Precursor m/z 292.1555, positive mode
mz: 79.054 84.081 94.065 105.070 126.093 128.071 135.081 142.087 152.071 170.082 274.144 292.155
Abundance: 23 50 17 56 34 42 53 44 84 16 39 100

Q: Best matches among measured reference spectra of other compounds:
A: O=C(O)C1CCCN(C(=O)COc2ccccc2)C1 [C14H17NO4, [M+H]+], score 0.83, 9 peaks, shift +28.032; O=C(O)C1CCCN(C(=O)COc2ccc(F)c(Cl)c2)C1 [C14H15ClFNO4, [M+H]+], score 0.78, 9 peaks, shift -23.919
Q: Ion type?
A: [M+H]+
Q: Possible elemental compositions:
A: C14H26FNS2 (-2.9 ppm), C16H21NO4 (+4.0 ppm), C14H23F2NOS (+4.7 ppm); 17 CHNOPSFCl formulas within 10 ppm
Q: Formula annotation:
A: C16H21NO4
Q: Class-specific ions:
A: 84.081 = tetrahydropyridinium (piperidine type)
Q: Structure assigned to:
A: 1-[2-(3,4-dimethylphenoxy)acetyl]piperidine-3-carboxylic acid
Q: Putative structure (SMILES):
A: C1(C(=O)O)CCCN(C(=O)COc2ccc(C)c(C)c2)C1
Q: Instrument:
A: Bruker timsTOF Pro 2
Q: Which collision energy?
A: 20/40/60 eV combined
Q: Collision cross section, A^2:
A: 171.2
